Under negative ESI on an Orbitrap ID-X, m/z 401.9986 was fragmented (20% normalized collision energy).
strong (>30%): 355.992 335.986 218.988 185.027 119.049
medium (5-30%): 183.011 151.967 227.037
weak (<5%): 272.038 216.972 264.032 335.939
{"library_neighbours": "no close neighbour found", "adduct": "[M+HCOO]-", "candidate_formulas": "C12H14Cl2FNO4S (-0.2 ppm), C9H8ClF3N5O3P (-0.4 ppm), C10H10ClF2N3O5S (+1.7 ppm), C12H7ClF2N5O2P (+2.8 ppm), C14H13ClNO4PS (+3.5 ppm); 71 CHNOPSFCl formulas within 5 ppm", "formula": "C12H14Cl2FNO4S", "class": "Benzenoids > Benzene and substituted derivatives > Benzenesulfonyl compounds", "smiles": "CS(=O)(=O)c1ccc(C(O)C(CF)NC(=O)C(Cl)Cl)cc1", "name": "Florfenicol"}
